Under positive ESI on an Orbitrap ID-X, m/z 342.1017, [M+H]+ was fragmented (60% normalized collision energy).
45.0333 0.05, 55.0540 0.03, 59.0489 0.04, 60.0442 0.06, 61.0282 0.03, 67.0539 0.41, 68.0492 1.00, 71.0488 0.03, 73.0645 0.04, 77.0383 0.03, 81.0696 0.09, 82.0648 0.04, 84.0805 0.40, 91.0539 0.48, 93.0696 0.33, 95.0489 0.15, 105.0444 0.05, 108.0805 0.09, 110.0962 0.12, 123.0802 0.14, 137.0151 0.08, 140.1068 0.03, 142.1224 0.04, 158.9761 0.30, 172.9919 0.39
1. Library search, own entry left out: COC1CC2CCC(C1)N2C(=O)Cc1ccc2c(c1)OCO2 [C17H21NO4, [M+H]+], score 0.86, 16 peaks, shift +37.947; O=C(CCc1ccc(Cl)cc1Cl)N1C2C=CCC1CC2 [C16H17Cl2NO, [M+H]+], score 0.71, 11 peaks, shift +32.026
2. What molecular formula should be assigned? C17H21Cl2NO2
3. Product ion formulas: 91.0539 C7H7+; 68.0492 C4H6N+; 67.0539 C5H7+
4. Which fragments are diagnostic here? 91.0539 = benzyl/tropylium, 84.0805 = tetrahydropyridinium (piperidine type)
5. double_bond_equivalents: 7
6. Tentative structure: COC1CC2CCC(C1)N2C(=O)CCc1ccc(Cl)c(Cl)c1
